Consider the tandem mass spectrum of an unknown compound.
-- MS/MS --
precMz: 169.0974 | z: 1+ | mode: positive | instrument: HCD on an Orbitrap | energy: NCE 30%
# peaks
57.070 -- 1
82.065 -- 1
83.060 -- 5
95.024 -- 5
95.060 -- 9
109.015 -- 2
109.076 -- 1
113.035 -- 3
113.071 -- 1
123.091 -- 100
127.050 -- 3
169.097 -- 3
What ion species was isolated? [M+H]+. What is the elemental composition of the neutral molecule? C8H12N2O2. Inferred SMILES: CCC(C(=O)O)n1nccc1C. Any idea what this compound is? 2-(5-methyl-1H-pyrazol-1-yl)butanoic acid.
